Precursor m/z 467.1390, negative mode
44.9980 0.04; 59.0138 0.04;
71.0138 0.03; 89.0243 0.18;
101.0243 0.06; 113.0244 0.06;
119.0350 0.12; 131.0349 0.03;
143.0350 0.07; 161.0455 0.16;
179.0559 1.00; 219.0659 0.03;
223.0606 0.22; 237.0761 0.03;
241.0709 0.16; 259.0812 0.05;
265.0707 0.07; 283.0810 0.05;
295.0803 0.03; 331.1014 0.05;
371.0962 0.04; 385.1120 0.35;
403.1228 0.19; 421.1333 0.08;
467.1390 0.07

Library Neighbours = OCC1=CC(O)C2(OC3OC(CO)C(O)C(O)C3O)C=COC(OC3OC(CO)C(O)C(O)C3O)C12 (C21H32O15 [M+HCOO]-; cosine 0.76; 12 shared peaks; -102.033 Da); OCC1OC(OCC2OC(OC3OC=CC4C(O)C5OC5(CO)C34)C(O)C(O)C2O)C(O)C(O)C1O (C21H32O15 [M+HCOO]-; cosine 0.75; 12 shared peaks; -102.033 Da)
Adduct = [M+HCOO]-
Candidate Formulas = C20H24F2N4S2 (-0.6 ppm), C21H30Cl2F2S (-1.3 ppm), C22H28ClO4P (-1.4 ppm), C17H26O12 (-3.9 ppm); 101 CHNOPSFCl formulas within 5 ppm
Formula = C17H26O12
Fragments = 385.1120 C17H21O10-, 223.0606 C11H11O5-, 179.0559 C6H11O6-
Class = Terpene glycosides
Np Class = Terpenoids > Monoterpenoids
Smiles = COC(=O)C1=COC(OC2OC(CO)C(O)C(O)C2O)C2C1(O)CC(O)C2(C)O
Name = Lamiide
Instrument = Orbitrap ID-X
Collision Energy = 15% (normalized)
